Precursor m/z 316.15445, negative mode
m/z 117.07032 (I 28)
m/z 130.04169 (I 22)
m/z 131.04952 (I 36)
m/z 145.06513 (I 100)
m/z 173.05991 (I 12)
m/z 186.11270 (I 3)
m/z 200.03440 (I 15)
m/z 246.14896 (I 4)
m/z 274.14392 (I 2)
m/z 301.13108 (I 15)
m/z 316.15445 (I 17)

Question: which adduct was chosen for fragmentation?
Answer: [M-H]-
Question: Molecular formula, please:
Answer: C18H23NO4
Question: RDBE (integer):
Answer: 8
Question: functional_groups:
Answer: lactam; ketone; benzene ring
Question: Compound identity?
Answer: 4-acetyl-3-hydroxy-1-(3-isopropoxypropyl)-5-phenyl-1,5-dihydro-2H-pyrrol-2-one
Question: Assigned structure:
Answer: CC(=O)C1=C(O)C(=O)N(CCCOC(C)C)C1c1ccccc1
Question: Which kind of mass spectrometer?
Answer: Orbitrap ID-X
Question: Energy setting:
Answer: NCE 45
